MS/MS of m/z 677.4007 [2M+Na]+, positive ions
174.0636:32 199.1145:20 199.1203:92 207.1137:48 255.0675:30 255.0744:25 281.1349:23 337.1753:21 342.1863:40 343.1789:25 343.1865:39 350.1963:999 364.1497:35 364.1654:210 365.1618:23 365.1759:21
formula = C18H25N5O
groups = aniline nitrogen; urea; benzene ring; piperidine; pyrazole
smiles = C(=O)(Nc1cc(CC)nn1C)N1CCCC(Nc2ccccc2)C1
name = N-(3-ethyl-1-methyl-1H-pyrazol-5-yl)-3-(phenylamino)piperidine-1-carboxamide
instrument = Bruker timsTOF Pro 2
collision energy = stepped 20/40/60 eV
ccs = 252.2
